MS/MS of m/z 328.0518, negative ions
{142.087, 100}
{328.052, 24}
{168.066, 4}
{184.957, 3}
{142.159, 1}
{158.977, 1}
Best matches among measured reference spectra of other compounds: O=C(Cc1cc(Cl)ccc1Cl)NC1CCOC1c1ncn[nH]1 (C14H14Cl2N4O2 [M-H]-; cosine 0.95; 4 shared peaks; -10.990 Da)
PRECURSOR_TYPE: [M-H]-
Molecular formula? C15H17Cl2NO3
Structure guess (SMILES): O=C(Cc1c(Cl)cccc1Cl)NC1(C(=O)O)CCCCC1
Which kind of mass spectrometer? Bruker timsTOF Pro 2
Which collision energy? 20 eV
CCS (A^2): 175.5
